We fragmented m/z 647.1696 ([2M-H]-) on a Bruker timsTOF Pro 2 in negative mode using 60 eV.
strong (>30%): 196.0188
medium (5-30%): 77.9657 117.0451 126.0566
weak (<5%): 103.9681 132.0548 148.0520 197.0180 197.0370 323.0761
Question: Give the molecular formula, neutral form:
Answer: C13H16N4O4S
Question: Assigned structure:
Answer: NS(=O)(=O)c1nc(C(=O)NCC(O)C2CC2)n2ccccc12
